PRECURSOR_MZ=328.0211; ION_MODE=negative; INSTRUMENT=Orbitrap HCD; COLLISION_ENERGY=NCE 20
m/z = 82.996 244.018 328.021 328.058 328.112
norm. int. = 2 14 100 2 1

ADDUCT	[M-H]-
FORMULA	C15H11N3O2S2
SMILES	c1(C(=O)Nc2cccc(NC(=O)c3cccs3)n2)cccs1
